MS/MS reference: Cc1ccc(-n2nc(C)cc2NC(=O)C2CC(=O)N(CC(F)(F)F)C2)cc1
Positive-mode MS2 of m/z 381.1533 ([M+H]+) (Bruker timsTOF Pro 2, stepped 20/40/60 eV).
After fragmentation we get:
strong (>30%): 381.155 [C18H20F3N4O2+]
medium (5-30%): 270.125 [C15H16N3O2+] 242.129 188.119 147.093 132.070
weak (<5%): 171.092 120.082
Ion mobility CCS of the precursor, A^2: 179.7
